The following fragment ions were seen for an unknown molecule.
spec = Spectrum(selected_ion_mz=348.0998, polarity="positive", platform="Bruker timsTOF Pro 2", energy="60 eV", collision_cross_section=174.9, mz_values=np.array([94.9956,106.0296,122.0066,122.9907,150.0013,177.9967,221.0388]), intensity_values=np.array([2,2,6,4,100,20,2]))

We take [M+H]+, so the intact neutral weighs 348.0998 - 1.0073 = 347.0925 Da.
91 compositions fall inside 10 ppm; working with C14H16F3N3O2S (+2.9 ppm; RDBE 7).
The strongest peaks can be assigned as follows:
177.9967 C8H4NO2S+, loss of C6H13F3N2
150.0013 C7H4NOS+, loss of C7H13F3N2O
Suggested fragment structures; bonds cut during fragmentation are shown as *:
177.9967 *C(=O)c1cnc(-c2ccco2)s1
150.0013 *c1cnc(-c2ccco2)s1
It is N-{2-[ethyl(2,2,2-trifluoroethyl)amino]ethyl}-2-(furan-2-yl)-1,3-thiazole-5-carboxamide, C14H16F3N3O2S; SMILES string CCN(CCNC(=O)c1cnc(-c2ccco2)s1)CC(F)(F)F.
